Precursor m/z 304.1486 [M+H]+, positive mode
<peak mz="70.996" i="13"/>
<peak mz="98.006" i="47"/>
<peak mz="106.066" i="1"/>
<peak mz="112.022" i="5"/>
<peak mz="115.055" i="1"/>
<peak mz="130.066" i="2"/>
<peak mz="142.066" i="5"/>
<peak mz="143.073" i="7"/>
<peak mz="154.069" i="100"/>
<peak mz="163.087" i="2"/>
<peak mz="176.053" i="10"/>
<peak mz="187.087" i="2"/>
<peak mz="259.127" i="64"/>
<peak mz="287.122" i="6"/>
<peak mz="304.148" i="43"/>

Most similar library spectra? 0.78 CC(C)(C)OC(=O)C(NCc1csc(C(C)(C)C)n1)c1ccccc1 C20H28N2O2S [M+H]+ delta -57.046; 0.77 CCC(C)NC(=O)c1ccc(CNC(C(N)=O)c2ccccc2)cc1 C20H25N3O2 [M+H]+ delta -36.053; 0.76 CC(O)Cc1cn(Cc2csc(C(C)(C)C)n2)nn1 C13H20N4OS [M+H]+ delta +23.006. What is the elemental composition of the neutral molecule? C16H21N3OS. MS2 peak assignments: 287.122 C16H19N2OS+; 259.127 C15H19N2S+; 154.069 C8H12NS+; 98.006 C4H4NS+. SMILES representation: CC(C)(C)c1nc(CNc2ccc(CC(N)=O)cc2)cs1. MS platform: Bruker timsTOF Pro 2. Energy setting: stepped 20/40/60 eV. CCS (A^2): 168.0.
